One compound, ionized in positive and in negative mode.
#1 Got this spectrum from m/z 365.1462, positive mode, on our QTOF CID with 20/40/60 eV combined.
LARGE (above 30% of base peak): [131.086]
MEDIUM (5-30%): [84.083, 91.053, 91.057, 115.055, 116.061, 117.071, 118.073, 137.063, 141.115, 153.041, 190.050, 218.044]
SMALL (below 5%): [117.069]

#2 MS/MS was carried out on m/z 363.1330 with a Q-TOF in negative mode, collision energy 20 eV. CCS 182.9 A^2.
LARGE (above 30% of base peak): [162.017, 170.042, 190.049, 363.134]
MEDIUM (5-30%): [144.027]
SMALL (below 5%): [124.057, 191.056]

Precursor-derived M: 364.1389 from 365.1462 as [M+H]+, 364.1403 from 363.1330 as [M-H]-.
Elemental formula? C19H19F3N2O2
Give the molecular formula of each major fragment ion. from the [M+H]+ precursor, 218.044 C9H7F3NO2+; 131.086 C10H11+; 116.061 C9H8+; 91.053 C7H7+; 84.083 C5H10N+
Give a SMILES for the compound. CC(C(=O)NC1CCCc2ccccc21)n1cc(C(F)(F)F)ccc1=O
